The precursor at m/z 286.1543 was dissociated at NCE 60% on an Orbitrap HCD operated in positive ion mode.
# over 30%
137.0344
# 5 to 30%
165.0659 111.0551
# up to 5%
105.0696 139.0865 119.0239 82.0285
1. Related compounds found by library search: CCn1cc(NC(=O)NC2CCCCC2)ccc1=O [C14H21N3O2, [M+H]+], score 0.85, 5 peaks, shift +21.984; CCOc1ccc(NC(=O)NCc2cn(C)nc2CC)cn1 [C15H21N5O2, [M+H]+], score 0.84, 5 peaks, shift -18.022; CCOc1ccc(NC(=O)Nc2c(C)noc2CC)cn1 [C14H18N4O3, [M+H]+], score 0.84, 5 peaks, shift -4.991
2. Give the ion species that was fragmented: [M+H]+
3. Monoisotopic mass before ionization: 285.1477
4. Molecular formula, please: C16H19N3O2
5. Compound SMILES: CCn1cc(NC(=O)NC(C)c2ccccc2)ccc1=O
6. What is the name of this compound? 3-(1-ethyl-6-oxo-1,6-dihydropyridin-3-yl)-1-[(1S)-1-phenylethyl]urea
